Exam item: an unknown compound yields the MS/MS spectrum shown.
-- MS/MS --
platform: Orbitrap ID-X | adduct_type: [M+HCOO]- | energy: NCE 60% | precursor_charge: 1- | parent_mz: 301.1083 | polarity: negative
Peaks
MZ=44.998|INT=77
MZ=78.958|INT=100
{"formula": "C16H16O3", "smiles": "CC(C(=O)O)c1cccc(C(O)c2ccccc2)c1"}
